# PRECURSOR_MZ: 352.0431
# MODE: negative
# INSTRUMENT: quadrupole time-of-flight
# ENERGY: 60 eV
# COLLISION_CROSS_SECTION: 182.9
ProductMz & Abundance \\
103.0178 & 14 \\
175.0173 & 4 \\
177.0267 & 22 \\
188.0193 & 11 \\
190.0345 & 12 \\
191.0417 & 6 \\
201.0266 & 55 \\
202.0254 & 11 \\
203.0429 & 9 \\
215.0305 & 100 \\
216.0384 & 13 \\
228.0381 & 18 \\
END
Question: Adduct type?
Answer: [M-H]-
Question: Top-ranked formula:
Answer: C14H10ClF2N5O2
Question: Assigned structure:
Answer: COC(=O)Cn1cc(C=C(Cl)c2nc3cc(F)c(F)cc3[nH]2)nn1
